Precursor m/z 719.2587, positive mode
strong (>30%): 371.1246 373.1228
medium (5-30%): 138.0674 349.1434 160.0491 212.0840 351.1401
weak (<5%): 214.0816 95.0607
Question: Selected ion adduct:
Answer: [2M+Na]+
Question: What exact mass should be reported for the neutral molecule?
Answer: 348.1353
Question: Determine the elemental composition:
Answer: C17H21ClN4O2
Question: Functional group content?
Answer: urea; benzene ring; piperidine; imidazole; aryl chloride
Question: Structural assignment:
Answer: N1(C(=O)NCc2nccn2C)CCC(Oc2ccccc2Cl)CC1
Question: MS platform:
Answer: Bruker timsTOF Pro 2
Question: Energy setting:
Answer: 20/40/60 eV combined
Question: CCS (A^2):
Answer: 263.2
